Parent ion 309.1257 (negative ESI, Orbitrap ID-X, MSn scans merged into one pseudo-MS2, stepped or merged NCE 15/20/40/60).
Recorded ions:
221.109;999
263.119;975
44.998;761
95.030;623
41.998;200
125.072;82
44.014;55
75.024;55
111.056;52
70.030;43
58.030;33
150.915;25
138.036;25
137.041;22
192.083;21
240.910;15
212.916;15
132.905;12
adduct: [M+HCOO]-
neutral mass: 264.1274
fragments: 263.119 C14H16FN2O2-; 221.109 C12H14FN2O-; 125.072 C6H9N2O-; 95.030 C6H4F-; 41.998 CNO-
formula: C14H17FN2O2
rdbe: 7
smiles: c1cc(F)ccc1C(=O)NC1CCN(C(C)=O)CC1
